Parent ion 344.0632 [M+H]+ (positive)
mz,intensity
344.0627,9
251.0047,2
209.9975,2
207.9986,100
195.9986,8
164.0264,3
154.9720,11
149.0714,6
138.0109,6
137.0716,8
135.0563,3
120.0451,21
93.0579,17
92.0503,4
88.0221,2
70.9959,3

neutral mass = 343.0546
formula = C17H14ClN3OS
fragments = 207.9986 C10H7ClNS+, 195.9986 C9H7ClNS+, 137.0716 C7H9N2O+, 120.0451 C7H6NO+, 93.0579 C6H7N+
groups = amide, benzene ring, pyridine, thiazole, aryl chloride
smiles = O=C(Cc1cccnc1)NCc1cnc(-c2ccc(Cl)cc2)s1
instrument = Bruker timsTOF Pro 2
collision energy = 40 eV
